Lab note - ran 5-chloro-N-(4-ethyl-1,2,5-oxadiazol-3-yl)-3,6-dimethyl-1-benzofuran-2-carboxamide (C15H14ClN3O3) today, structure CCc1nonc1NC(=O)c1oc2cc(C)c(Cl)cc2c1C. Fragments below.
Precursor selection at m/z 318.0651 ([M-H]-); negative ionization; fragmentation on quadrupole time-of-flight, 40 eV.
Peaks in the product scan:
       MZ   rel_int
===================
 247.0279       100
 179.0274        53
 191.0268        35
 151.0316        11
 143.0498        10
 115.0559        10
 246.0207         9
CCS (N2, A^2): 176.6
